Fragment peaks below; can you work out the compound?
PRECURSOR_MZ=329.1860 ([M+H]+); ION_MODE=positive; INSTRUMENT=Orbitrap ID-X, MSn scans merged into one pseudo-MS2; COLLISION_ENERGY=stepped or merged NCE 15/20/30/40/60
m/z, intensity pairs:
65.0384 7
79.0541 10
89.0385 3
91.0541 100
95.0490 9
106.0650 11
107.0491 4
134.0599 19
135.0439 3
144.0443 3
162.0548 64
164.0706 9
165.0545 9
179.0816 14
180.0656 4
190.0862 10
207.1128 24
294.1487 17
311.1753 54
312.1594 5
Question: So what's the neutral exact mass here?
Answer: 328.1787
Question: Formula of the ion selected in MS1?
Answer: C19H25N2O3+
Question: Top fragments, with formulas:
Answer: 311.1753 C19H23N2O2+; 294.1487 C19H20NO2+; 207.1128 C11H15N2O2+; 179.0816 C9H11N2O2+; 162.0548 C9H8NO2+; 134.0599 C8H8NO+; 106.0650 C7H8N+; 91.0541 C7H7+
Question: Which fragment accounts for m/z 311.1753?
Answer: C19H23N2O2+
Question: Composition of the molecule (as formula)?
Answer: C19H24N2O3
Question: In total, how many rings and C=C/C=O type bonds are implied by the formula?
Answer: 9
Question: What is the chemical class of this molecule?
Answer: Benzenoids > Benzene and substituted derivatives > Benzoic acids and derivatives
Question: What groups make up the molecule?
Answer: amide; phenol; alcohol; secondary amine; benzene ring
Question: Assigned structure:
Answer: CC(CCc1ccccc1)NCC(O)c1ccc(O)c(C(N)=O)c1
Question: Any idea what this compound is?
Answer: labetalol
